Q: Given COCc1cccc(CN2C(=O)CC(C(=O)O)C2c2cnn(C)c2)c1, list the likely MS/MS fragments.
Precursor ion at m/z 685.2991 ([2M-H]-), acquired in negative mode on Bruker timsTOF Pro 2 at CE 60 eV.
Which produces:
342.148 100 C18H20N3O4-
298.158 5 C17H20N3O2-
232.098 10 C13H14NO3-
121.077 21 C7H9N2-
94.066 4
CCS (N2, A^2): 251.7
